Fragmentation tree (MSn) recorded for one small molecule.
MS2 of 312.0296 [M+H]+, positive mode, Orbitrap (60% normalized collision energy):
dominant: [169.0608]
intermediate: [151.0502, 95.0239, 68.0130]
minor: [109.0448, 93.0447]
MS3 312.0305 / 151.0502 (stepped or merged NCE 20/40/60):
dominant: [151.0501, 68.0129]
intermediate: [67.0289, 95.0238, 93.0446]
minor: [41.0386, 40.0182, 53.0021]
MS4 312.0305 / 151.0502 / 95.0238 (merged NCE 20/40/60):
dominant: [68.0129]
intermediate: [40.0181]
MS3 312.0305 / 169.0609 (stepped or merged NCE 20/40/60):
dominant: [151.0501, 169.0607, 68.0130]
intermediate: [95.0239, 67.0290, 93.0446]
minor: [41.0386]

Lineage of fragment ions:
C13H12Cl2N3O2+, minus C6H5Cl2N gives C7H7N2O2+, minus C3H4O gives C4H3N2O+
1. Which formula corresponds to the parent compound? C13H11Cl2N3O2
2. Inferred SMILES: O=C(Nc1ccc(Cl)cc1Cl)c1cc2n(n1)CCCO2
